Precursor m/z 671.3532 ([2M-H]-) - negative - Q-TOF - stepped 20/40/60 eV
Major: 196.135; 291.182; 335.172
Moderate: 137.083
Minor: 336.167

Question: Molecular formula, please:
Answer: C16H24N4O4
Question: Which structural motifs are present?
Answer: carboxylic acid, amide
Question: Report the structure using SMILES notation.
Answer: n1nc(C)n2c1CN(C(=O)COC1CCCCC1C)C(C(=O)O)C2
